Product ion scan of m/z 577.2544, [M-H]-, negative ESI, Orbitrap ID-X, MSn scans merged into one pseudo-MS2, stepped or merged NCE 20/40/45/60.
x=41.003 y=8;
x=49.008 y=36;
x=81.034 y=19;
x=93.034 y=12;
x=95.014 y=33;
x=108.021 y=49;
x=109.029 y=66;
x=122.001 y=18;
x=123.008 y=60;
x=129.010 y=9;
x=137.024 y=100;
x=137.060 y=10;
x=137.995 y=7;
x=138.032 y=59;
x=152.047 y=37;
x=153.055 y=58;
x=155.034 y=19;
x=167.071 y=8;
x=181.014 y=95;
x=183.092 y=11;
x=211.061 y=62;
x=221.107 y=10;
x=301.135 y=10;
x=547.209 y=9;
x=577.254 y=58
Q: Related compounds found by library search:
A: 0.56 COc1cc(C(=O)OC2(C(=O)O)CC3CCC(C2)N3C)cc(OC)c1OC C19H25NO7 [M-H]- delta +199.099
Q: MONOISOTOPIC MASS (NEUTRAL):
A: 578.2628
Q: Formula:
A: C32H38N2O8
Q: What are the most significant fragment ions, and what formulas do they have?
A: 211.061 C10H11O5-; 138.032 C7H6O3-; 109.029 C6H5O2-
Q: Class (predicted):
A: Yohimbine alkaloids
Q: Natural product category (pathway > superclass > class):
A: Alkaloids > Tryptophan alkaloids > Yohimbine-like alkaloids
Q: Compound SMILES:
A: COC(=O)C1C2CC3c4[nH]c5ccccc5c4CCN3CC2CC(OC(=O)c2cc(OC)c(OC)c(OC)c2)C1OC
Q: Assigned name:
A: Deserpidine
Q: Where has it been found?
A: Rauvolfia tetraphylla, Rauvolfia serpentina
